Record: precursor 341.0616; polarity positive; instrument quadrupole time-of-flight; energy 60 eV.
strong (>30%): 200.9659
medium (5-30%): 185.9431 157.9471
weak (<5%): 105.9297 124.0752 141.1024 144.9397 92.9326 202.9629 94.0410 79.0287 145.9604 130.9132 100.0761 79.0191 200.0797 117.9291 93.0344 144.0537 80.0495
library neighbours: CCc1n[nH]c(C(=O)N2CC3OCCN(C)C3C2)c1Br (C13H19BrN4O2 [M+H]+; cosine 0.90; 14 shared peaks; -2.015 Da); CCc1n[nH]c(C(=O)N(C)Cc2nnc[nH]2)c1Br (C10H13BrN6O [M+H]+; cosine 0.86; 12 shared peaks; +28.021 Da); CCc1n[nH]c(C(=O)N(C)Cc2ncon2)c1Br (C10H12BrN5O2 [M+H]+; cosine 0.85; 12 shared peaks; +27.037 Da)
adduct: [M+H]+
formula: C13H17BrN4O2
smiles: C(C)c1n[nH]c(C(=O)N2CCCC3C(=O)NCC32)c1Br
